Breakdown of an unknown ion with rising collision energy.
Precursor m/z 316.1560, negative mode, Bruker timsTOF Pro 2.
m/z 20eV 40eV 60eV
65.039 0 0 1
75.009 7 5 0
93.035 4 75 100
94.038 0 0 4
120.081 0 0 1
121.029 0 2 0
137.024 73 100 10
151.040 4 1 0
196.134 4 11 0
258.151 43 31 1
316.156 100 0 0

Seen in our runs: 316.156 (C18H22NO4-) tops the low-energy scan, 93.035 (C6H5O-) tops the high-energy scan.
adduct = [M-H]-
formula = C18H23NO4
smiles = CC(NC(=O)COC(=O)c1ccccc1O)C1CC2CCC1C2
name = [(1-{bicyclo[2.2.1]heptan-2-yl}ethyl)carbamoyl]methyl 2-hydroxybenzoate
